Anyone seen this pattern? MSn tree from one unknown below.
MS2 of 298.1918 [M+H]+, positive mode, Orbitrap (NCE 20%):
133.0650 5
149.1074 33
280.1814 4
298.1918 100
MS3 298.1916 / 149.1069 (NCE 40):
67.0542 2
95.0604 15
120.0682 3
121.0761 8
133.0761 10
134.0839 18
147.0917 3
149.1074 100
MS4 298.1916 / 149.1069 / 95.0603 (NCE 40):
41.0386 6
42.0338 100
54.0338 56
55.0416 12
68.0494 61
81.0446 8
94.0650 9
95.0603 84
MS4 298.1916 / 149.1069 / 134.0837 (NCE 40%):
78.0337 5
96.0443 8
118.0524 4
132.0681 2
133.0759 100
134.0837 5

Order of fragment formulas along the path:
C18H24N3O+, minus C9H11NO gives C9H13N2+, minus C4H6 gives C5H7N2+
C18H24N3O+, minus C9H11NO gives C9H13N2+, minus CH3 gives C8H10N2+
formula	C18H23N3O
smiles	Cc1ccc(C)c(C(=O)NCC2CCCn3cc(C)nc32)c1
